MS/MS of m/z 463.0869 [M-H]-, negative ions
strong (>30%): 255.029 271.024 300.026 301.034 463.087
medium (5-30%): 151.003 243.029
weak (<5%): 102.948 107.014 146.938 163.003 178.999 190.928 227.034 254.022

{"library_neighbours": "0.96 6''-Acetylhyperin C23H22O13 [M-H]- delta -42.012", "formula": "C21H20O12", "diagnostic_ions": "151.003 = flavonoid A-ring RDA ion (1,3A-)", "class": "Flavonoid glycosides", "np_class": "Shikimates and Phenylpropanoids; Flavonoids; Flavonols", "smiles": "c1cc(O)c(O)cc1-c1oc2cc(O)cc(O)c2c(=O)c1OC1OC(CO)C(O)C(O)C1O", "reported_from": "Hypericum perforatum, Malus pumila and others", "instrument": "Orbitrap ID-X", "collision_energy": "NCE 20/30/60 merged"}
